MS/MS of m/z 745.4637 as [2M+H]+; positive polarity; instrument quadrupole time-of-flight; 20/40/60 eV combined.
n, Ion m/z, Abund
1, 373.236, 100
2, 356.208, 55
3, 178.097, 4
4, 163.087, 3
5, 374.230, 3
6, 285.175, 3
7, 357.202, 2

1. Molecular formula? C19H28N6O2
2. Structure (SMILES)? CCc1noc(C2CCC(NCC3CCn4ncc(C(N)=O)c4C3)CC2)n1
